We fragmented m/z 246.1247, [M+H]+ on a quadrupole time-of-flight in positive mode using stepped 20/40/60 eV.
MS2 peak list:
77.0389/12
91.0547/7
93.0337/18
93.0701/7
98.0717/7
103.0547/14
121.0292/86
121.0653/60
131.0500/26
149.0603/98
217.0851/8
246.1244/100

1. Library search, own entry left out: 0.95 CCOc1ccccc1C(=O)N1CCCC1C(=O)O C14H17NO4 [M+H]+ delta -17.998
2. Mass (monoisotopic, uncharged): 245.1164
3. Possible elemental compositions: C10H16FN3O3 (-0.6 ppm), C13H15N3O2 (+4.1 ppm), C10H19ClF3N (+6.6 ppm), C8H16ClN7 (+7.6 ppm), C8H15F4N3O (+9.4 ppm); 11 CHNOPSFCl formulas within 10 ppm
4. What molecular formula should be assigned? C13H15N3O2
5. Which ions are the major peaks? 217.0851 C11H11N3O2+; 149.0603 C9H9O2+; 131.0500 C9H7O+; 121.0653 C8H9O+; 121.0292 C7H5O2+; 103.0547 C8H7+; 93.0337 C6H5O+; 77.0389 C6H5+
6. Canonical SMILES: CCOc1ccccc1C(=O)Nc1cnn(C)c1
